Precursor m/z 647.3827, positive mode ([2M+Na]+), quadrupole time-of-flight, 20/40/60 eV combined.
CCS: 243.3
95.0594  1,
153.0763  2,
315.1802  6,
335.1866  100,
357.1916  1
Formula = C15H25FN4O2
Smiles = CCOCC(=O)N(C)CC1CC(F)CN1Cc1cnn(C)c1
